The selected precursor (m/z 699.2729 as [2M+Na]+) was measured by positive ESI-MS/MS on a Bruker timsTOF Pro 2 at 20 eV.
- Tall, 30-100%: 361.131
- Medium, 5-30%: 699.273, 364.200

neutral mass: 338.1413
formula: C15H22N4O3S
